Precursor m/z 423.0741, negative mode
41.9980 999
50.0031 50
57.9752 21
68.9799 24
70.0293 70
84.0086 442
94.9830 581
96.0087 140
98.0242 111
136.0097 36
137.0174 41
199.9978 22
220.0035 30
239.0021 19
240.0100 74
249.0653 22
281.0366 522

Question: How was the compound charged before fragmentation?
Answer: [M-H]-
Question: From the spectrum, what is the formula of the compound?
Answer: C18H15F3N4O3S
Question: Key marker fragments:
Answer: 41.9980 = cyanate
Question: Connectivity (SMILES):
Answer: c12cc(C(=O)NCC3CNC(=O)O3)sc1n(-c1cccc(C(F)(F)F)c1)nc2C
Question: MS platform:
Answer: Orbitrap ID-X
Question: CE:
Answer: NCE 60%
